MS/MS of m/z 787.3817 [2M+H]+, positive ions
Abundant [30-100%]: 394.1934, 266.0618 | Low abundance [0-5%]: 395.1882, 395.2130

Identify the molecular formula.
C23H24FN3O2
Which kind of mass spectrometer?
Bruker timsTOF Pro 2
Which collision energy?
stepped 20/40/60 eV
Collision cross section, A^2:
269.8
